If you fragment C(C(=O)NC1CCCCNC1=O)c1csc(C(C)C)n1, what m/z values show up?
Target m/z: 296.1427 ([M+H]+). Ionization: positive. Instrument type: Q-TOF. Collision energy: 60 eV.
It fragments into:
84.0812 100 C5H10N+
140.0533 72 C7H10NS+
70.9956 29
152.0175 8 C7H6NOS+
168.0482 7 C8H10NOS+
153.0248 7 C7H7NOS+
98.0060 4 C4H4NS+
125.0302 2 C6H7NS+
Ion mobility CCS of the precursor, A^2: 167.2
